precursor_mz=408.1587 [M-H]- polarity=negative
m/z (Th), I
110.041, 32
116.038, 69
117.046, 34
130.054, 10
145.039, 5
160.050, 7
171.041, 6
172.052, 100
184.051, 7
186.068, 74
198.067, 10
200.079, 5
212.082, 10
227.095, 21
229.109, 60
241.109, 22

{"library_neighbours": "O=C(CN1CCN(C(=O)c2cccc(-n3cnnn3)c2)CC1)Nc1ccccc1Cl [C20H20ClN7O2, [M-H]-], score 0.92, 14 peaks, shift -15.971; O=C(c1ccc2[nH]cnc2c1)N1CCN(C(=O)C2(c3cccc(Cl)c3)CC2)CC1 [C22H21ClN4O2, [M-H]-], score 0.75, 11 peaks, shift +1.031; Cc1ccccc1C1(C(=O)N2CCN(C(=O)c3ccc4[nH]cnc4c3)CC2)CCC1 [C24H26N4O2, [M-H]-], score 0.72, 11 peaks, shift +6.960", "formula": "C20H20FN7O2", "fragments": "229.109 C12H13N4O-; 186.068 C10H8N3O-; 145.039 C8H5N2O-; 117.046 C7H5N2-; 110.041 C6H5FN-", "smiles": "O=C(CN1CCN(C(=O)c2cccc(-n3cnnn3)c2)CC1)Nc1cccc(F)c1", "instrument": "Bruker timsTOF Pro 2", "collision_energy": "60 eV", "ccs": "194.2"}
